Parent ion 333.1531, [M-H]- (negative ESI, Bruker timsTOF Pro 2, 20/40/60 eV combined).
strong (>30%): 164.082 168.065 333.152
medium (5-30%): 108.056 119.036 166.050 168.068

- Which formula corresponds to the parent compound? C17H20F2N4O
- Give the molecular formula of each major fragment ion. 168.065 C9H8F2N-; 166.050 C9H6F2N-
- Annotated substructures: urea, benzene ring, pyrazole, aryl fluoride
- Any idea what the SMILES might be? Cc1cnn(CCCNC(=O)N2CCc3c(F)cc(F)cc3C2)c1
